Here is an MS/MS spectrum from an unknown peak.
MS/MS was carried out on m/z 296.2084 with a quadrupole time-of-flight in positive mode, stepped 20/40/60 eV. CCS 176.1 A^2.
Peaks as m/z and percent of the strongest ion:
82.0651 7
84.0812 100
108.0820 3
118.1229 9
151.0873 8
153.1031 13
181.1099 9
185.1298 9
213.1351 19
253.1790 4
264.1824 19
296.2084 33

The [M+H]+ assignment implies a neutral mass of 296.2084 - 1.0073 = 295.2011 Da.
My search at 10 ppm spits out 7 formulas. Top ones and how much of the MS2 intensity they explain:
C14H25N5O2 +1.0 ppm, 99%
C11H26FN5O3 -2.9 ppm, 72%
C9H26ClN9 +3.9 ppm, 70%
C12H30N3O3P -4.6 ppm, 59%
C12H24F3N5 +9.3 ppm, 54%
Fragment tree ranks C14H25N5O2 first (+1.0 ppm, RDBE 5).
Reading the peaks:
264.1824 C13H22N5O+, loss of methanol (CH4O)
213.1351 C9H17N4O2+, loss of C5H9N
181.1099 C8H13N4O+, loss of C6H13NO
118.1229 C6H16NO+, loss of C8H10N4O
84.0812 C5H10N+, loss of C9H16N4O2; tetrahydropyridinium (piperidine type)
82.0651 C5H8N+, loss of C9H18N4O2
So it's COCC(NC(=O)c1cn(C2CCNCC2)nn1)C(C)C, which fits C14H25N5O2.
